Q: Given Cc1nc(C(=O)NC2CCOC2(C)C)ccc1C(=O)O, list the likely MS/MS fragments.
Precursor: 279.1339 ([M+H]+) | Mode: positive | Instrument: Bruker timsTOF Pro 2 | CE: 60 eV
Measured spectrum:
m/z | 66.0353 | 78.0443 | 79.0546 | 80.0504 | 81.0707 | 90.0343 | 92.0496 | 93.0347 | 94.0299 | 98.0964 | 108.0455 | 118.0294 | 121.0274 | 123.0924 | 136.0405 | 154.0517 | 197.1070 | 227.0815
Relative | 5 | 7 | 25 | 8 | 4 | 60 | 8 | 24 | 30 | 8 | 39 | 100 | 6 | 7 | 48 | 8 | 7 | 5
annotation | C4H4N+ | - | C6H7+ | C5H6N+ | C6H9+ | C6H4N+ | C6H6N+ | C6H5O+ | C5H4NO+ | C6H12N+ | C6H6NO+ | C7H4NO+ | C7H5O2+ | - | C7H6NO2+ | - | C13H13N2+ | C13H11N2O2+
CCS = 232.7
